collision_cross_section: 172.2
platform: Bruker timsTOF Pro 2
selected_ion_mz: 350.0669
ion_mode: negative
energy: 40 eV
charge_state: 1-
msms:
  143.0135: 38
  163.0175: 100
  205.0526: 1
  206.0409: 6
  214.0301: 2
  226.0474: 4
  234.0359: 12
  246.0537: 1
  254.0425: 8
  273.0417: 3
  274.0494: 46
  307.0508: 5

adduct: [M-H]-
neutral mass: 351.0743
fragments: 163.0175 C7H3F4-
formula: C15H9F4N5O
rdbe: 12
groups: amide, benzene ring, trifluoromethyl, aryl fluoride
smiles: O=C(Nc1ccccc1-c1nn[nH]n1)c1cccc(C(F)(F)F)c1F
